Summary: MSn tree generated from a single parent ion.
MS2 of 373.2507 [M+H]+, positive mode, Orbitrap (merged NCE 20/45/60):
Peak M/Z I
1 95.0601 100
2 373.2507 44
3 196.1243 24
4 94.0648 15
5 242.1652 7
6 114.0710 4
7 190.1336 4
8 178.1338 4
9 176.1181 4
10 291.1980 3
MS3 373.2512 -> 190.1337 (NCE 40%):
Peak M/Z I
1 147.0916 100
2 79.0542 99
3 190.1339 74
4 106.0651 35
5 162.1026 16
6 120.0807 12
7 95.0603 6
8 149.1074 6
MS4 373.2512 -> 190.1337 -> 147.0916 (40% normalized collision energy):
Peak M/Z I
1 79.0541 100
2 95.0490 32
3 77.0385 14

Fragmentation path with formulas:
C20H30FN6+ -(C9H14FN3)-> C11H16N3+ -(C2H5N)-> C9H11N2+
Formula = C20H29FN6
Smiles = Cc1nc2c(c(N(C)CC3CC(F)CN3Cc3nccn3C)n1)CCCC2
